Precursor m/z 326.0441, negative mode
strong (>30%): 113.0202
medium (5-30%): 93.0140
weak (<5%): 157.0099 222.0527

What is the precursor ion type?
[M-H]-
Monoisotopic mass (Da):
327.0519
Possible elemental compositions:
C15H18ClNOS2 (-1.4 ppm), C15H9F4NO3 (-1.5 ppm), C9H15Cl2F4N3O (-4.4 ppm); 48 CHNOPSFCl formulas within 5 ppm
Anyone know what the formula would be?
C15H9F4NO3
Structure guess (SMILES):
O=C(COC(=O)c1ccc(F)cc1F)Nc1cc(F)cc(F)c1
Which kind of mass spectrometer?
Orbitrap ID-X
Collision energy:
60% (normalized)
